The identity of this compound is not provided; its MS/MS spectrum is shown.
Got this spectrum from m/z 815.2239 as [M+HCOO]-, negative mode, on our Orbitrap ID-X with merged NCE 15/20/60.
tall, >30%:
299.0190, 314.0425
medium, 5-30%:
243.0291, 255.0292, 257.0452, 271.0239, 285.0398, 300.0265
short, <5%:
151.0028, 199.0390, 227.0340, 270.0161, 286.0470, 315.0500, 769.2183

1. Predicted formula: C34H42O20
2. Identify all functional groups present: phenol; alcohol; methoxy; glycoside; benzene ring
3. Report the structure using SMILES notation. COc1cc(-c2oc3cc(O)cc(O)c3c(=O)c2OC2OC(COC3OC(C)C(O)C(O)C3O)C(O)C(O)C2OC2OC(C)C(O)C(O)C2O)ccc1O
4. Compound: Typhaneoside
5. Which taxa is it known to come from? Calendula officinalis
